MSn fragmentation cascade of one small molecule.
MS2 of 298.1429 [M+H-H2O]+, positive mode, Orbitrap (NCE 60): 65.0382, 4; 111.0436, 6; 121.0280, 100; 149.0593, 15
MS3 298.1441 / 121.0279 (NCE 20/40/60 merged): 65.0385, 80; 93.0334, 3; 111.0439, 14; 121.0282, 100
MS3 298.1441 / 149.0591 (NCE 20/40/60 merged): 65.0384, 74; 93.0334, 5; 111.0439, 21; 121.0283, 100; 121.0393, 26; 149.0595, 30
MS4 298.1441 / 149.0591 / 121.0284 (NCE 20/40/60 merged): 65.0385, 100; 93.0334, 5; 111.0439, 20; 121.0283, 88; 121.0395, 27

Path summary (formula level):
C18H20NO3+, minus C11H15NO gives C7H5O2+
C18H20NO3+, minus C9H11NO gives C9H9O2+, minus C2H4 gives C7H5O2+
Question: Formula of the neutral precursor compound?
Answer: C18H21NO4
Question: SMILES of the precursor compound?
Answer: c1cc(C(=O)NCC(O)(c2ccco2)C2CC2)ccc1OCC
